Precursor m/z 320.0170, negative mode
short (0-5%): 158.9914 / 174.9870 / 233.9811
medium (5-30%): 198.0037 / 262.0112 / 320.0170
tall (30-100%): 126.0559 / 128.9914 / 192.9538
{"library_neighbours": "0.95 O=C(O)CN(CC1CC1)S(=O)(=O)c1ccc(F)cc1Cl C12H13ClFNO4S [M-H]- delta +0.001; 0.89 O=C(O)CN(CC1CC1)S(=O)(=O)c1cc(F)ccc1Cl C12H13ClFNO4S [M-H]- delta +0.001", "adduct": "[M-H]-", "candidate_formulas": "C12H13ClFNO4S (+1.5 ppm), C12H8ClN5O4 (-6.9 ppm), C12H14Cl2FN3S (-8.3 ppm); 86 CHNOPSFCl formulas within 10 ppm", "formula": "C12H13ClFNO4S", "fragments": "192.9538 C6H3ClFO2S-; 128.9914 C6H3ClF-; 126.0559 C6H8NO2-", "smiles": "O=C(O)CN(C1CCC1)S(=O)(=O)c1ccc(F)cc1Cl", "instrument": "Bruker timsTOF Pro 2", "collision_energy": "stepped 20/40/60 eV", "ccs": "234.2"}
